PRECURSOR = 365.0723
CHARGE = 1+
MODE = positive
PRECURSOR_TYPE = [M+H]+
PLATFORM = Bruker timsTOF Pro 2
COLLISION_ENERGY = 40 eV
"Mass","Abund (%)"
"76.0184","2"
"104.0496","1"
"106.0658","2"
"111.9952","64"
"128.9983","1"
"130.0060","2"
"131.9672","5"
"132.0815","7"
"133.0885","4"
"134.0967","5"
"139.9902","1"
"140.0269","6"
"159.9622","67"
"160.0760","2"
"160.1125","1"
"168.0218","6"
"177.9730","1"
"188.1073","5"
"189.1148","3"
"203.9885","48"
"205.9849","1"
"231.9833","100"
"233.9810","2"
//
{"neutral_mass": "364.0648", "precursor_ion": "C17H18ClN2O3S+", "formula": "C17H17ClN2O3S", "rdbe": "10", "smiles": "CC(C(=O)N1CCCc2ccccc21)S(=O)(=O)c1ncccc1Cl", "name": "2-[(3-chloropyridin-2-yl)sulfonyl]-1-(1,2,3,4-tetrahydroquinolin-1-yl)propan-1-one"}
